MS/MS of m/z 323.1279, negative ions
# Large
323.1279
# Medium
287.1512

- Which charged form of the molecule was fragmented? [M+Cl]-
- Which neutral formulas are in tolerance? C15H20N4O2 (-0.4 ppm), C15H28OS2 (+1.2 ppm), C8H20N10S (-2.8 ppm), C12H21FN4O3 (-4.4 ppm), C8H17FN10O (+4.9 ppm); 11 CHNOPSFCl formulas within 5 ppm
- What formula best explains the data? C15H20N4O2
- For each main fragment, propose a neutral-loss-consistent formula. 287.1512 C15H19N4O2-
- SMILES: Cc1nnc2ccc(C(=O)NC3CCOC(C)(C)C3)cn12
- Instrument: Orbitrap ID-X
- CE: NCE 15
